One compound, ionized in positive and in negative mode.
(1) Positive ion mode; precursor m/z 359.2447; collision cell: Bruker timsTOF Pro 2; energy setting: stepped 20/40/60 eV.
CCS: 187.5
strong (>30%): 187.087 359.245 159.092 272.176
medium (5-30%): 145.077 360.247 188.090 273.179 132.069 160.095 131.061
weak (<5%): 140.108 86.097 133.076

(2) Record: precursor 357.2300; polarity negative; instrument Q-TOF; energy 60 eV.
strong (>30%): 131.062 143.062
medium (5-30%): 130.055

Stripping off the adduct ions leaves 358.2374 from 359.2447 as [M+H]+; 358.2373 from 357.2300 as [M-H]-.
Neutral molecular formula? C20H30N4O2. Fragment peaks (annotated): from the [M+H]+ precursor, 272.176 C16H22N3O+, 187.087 C11H11N2O+, 159.092 C10H11N2+, 145.077 C9H9N2+, 132.069 C8H8N2+. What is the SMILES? CCC(C)(CNC(=O)CCCc1nc2ccccc2[nH]1)N1CCOCC1.
